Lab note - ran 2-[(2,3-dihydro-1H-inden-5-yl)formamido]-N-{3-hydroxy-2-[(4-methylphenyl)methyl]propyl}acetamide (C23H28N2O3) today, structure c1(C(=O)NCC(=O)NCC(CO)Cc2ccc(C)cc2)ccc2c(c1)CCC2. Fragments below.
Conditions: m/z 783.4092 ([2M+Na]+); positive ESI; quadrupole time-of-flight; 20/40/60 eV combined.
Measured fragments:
mz,intensity
105.0707,2
145.0658,15
145.1023,3
180.1391,51
202.0876,5
219.1500,5
363.2074,10
403.1998,100
Ion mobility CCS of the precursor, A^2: 284.5
